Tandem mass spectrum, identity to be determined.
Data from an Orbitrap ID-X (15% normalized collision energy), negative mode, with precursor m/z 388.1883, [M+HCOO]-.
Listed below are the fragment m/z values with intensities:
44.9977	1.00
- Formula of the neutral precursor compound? C19H25N3O3
- Identified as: 3,3-dimethyl-4-{1-[(4-methylphenyl)methyl]-5-oxopyrrolidine-3-carbonyl}piperazin-2-one
- Proposed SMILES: C1(=O)NCCN(C(=O)C2CC(=O)N(Cc3ccc(C)cc3)C2)C1(C)C
